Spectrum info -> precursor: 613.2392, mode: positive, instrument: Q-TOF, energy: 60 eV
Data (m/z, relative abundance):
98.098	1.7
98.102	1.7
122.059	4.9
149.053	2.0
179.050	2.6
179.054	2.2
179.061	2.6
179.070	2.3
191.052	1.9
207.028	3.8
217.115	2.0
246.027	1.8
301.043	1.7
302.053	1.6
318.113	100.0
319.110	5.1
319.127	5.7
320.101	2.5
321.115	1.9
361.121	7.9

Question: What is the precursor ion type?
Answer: [2M+Na]+
Question: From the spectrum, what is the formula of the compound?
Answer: C15H21NO3S
Question: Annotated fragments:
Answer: 318.113 C15H21NNaO3S+; 122.059 C7H8NO+
Question: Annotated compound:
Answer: 3-({4-[(ethylsulfanyl)methyl]phenyl}formamido)-2,2-dimethylpropanoic acid
Question: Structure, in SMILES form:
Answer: CCSCc1ccc(C(=O)NCC(C)(C)C(=O)O)cc1
